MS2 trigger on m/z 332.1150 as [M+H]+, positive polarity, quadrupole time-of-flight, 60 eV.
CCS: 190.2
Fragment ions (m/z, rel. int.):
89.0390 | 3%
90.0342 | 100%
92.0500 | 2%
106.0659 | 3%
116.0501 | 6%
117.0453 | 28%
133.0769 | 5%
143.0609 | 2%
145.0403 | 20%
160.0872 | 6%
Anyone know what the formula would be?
C18H13N5O2
Predicted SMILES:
O=C(Nc1cccc(-c2ccn[nH]2)c1)c1n[nH]c(=O)c2ccccc12
